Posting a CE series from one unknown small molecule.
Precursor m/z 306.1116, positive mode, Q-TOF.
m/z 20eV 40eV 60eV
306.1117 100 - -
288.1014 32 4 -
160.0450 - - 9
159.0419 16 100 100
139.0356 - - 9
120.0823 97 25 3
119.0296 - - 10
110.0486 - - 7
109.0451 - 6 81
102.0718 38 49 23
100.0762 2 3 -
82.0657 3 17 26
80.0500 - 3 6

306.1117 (C14H16F4NO2+) rules the low-energy spectrum, and 159.0419 (C8H6F3+) rules the high-energy one.
ADDUCT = [M+H]+
FRAGMENTS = 288.1014 C14H14F4NO+; 159.0419 C8H6F3+; 120.0823 C5H11FNO+; 109.0451 C7H6F+; 102.0718 C5H9FN+; 82.0657 C5H8N+
FORMULA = C14H15F4NO2
SMILES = O=C(Cc1ccc(C(F)(F)F)cc1)N1CC(F)CC1CO
NAME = 1-[(2S,4S)-4-fluoro-2-(hydroxymethyl)pyrrolidin-1-yl]-2-[4-(trifluoromethyl)phenyl]ethan-1-one
